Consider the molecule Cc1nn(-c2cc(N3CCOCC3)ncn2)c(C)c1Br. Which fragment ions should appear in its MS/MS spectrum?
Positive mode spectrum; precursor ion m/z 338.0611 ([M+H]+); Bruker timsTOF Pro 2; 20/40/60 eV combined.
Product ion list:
>30% at m/z 338.062 [C13H17BrN5O+].
5-30% at m/z 137.071; 202.114; 214.109 [C11H12N5+]; 228.125 [C12H14N5+]; 258.136 [C13H16N5O+].
<5% at m/z 93.045 [C5H5N2+]; 133.064; 174.091; 174.987 [C5H8BrN2+]; 187.101; 201.113; 294.036 [C11H13BrN5+].
CCS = 170.1
